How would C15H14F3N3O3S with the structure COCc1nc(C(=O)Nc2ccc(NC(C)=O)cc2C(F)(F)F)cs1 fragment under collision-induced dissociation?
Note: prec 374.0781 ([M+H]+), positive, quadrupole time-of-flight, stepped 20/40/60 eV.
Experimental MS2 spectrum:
# +++ (>30%)
156.0118 [C6H6NO2S+]
# ++ (5-30%)
342.0522 [C14H11F3N3O2S+] 334.0661 [C15H13FN3O3S+] 322.0463 374.0786 [C15H15F3N3O3S+] 309.0723 201.0637 [C9H8F3N2+]
# + (<5%)
354.0724 [C15H14F2N3O3S+]
CCS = 185.3
